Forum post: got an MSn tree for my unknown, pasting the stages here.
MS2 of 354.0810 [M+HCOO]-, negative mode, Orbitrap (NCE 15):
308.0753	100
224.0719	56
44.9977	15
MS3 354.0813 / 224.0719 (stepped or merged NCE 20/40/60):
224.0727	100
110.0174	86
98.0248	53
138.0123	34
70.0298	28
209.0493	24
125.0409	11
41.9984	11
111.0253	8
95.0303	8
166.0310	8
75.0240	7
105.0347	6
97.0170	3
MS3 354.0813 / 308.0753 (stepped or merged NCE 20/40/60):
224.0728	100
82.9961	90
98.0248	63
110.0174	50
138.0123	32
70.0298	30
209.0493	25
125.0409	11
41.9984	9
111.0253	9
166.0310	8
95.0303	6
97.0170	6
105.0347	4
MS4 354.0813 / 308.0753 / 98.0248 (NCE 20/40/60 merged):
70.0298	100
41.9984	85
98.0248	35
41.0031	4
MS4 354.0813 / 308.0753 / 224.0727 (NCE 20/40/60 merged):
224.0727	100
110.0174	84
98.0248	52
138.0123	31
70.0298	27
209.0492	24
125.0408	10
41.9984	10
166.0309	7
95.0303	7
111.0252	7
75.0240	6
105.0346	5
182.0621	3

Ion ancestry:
C16H17FNO5S-, minus CH2O2 gives C15H15FNO3S-, minus C11H11FOS gives C4H4NO2-
C16H17FNO5S-, minus CH2O2 gives C15H15FNO3S-, minus C4H4S gives C11H11FNO3-
Q: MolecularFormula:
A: C15H16FNO3S
Q: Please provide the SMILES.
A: COc1ccc(C(=O)NCC(C)(O)c2cccs2)cc1F
